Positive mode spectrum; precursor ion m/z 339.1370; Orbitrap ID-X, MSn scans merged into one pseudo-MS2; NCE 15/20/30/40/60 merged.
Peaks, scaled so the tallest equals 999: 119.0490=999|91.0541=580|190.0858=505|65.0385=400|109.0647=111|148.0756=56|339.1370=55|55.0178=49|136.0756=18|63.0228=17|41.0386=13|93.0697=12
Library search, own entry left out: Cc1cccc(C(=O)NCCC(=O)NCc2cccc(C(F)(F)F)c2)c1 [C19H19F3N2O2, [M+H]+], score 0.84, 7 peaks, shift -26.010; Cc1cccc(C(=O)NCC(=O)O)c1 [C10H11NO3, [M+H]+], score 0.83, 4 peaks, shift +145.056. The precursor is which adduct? [M+H]+. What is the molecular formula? C16H22N2O4S. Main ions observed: 190.0858 C11H12NO2+, 148.0756 C9H10NO+, 119.0490 C8H7O+, 91.0541 C7H7+, 55.0178 C3H3O+. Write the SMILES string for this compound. CSCCC(NC(=O)CCNC(=O)c1ccc(C)cc1)C(=O)O.
